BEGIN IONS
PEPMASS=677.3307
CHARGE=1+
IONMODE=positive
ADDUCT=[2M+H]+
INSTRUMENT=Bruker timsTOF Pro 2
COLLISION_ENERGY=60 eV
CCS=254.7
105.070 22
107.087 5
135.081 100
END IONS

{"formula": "C20H22N2O3", "fragments": "135.081 C9H11O+; 107.087 C8H11+; 105.070 C8H9+", "rdbe": "11", "smiles": "COc1ccc(C)cc1CN(C)C(=O)CC1C(=O)Nc2ccccc21"}
